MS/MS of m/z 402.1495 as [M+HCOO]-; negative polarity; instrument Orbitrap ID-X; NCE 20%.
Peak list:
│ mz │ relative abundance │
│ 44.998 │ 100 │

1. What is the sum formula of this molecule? C19H23N3O2S
2. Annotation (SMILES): O=C(NCc1csc(-c2ccccc2)n1)NC1CCCC2OCCC12
3. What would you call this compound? 1-(octahydro-1-benzofuran-4-yl)-3-[(2-phenyl-1,3-thiazol-4-yl)methyl]urea
